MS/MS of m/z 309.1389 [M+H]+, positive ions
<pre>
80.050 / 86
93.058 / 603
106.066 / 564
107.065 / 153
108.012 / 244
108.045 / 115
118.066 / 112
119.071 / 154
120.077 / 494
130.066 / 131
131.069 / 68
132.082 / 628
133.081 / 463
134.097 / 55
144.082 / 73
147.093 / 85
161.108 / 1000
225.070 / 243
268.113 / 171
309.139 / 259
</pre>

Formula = C14H20N4O2S
Smiles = CN(CCC#N)S(=O)(=O)N1CCC(Cc2ccncc2)C1
Instrument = Bruker timsTOF Pro 2
Collision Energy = 40 eV
Ccs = 162.2
